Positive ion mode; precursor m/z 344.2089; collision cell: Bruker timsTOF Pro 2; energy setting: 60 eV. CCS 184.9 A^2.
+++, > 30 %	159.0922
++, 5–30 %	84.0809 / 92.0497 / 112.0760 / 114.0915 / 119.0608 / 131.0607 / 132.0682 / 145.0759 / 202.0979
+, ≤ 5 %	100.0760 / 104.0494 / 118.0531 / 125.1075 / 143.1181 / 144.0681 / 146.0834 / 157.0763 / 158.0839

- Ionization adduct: [M+H]+
- Neutral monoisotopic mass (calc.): 343.2008
- Looking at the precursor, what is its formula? C18H26N5O2+
- Annotate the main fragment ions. 202.0979 C11H12N3O+, 159.0922 C10H11N2+, 132.0682 C8H8N2+, 131.0607 C8H7N2+, 84.0809 C5H10N+
- Fragment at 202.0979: C11H12N3O+
- Single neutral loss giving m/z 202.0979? C7H14N2O
- Key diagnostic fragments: 84.0809 = tetrahydropyridinium (piperidine type)
- Composition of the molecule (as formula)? C18H25N5O2
- Ring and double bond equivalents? 9
- Functional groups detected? amide, urea, benzene ring, piperidine, imidazole
- SMILES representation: CNC(=O)C1CCCN(C(=O)NCCCc2nc3ccccc3[nH]2)C1
